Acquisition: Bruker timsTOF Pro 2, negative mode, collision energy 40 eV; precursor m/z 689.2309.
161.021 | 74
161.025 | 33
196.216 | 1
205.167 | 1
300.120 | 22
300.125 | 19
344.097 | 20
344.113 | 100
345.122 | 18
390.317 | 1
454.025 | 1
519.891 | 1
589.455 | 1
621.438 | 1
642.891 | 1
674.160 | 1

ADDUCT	[2M-H]-
FORMULA	C16H18F3NO4
RDBE	7
GROUPS	carboxylic acid; amide; benzene ring; piperidine; trifluoromethyl
SMILES	CC(Oc1ccccc1C(F)(F)F)C(=O)N1CCCC(C(=O)O)C1
